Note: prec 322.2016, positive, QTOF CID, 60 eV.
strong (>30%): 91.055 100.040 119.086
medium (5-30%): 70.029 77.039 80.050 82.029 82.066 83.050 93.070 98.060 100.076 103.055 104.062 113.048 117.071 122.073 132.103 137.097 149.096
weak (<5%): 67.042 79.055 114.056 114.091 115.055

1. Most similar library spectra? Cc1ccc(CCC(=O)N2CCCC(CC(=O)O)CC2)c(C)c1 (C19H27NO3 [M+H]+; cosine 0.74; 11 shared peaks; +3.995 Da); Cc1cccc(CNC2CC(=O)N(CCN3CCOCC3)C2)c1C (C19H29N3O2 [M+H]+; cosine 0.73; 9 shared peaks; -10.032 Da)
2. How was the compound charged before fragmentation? [M+H]+
3. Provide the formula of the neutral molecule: C18H27NO4
4. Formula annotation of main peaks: 119.086 C9H11+, 117.071 C9H9+, 100.076 C5H10NO+, 100.040 C4H6NO2+, 91.055 C7H7+, 82.066 C5H8N+, 82.029 C4H4NO+, 80.050 C5H6N+
5. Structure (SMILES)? COC1CC(CO)N(C(=O)CCOc2cc(C)cc(C)c2C)C1
